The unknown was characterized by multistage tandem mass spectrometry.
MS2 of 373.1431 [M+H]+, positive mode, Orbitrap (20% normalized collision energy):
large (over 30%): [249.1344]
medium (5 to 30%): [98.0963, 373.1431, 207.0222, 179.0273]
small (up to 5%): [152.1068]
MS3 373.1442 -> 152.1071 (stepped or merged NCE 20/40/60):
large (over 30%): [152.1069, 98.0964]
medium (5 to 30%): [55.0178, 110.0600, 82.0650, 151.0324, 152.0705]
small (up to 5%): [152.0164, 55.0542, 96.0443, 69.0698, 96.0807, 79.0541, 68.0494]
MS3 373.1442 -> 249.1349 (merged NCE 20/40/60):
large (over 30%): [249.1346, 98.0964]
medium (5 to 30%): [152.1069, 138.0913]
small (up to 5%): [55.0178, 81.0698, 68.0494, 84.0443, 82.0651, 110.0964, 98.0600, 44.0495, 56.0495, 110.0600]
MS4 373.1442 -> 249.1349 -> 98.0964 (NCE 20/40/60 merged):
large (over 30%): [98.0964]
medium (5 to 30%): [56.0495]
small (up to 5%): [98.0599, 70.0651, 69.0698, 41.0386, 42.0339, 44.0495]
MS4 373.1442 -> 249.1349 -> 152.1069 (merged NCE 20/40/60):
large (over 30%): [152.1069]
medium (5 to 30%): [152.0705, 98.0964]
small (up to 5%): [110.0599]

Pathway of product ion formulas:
C17H21N6O2S+ -(C8H7N5OS)-> C9H14NO+
Question: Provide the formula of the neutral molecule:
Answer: C17H20N6O2S
Question: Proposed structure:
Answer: C(Cc1nc(-c2cccs2)no1)C(=O)N1CCC(Cn2ccnn2)CC1
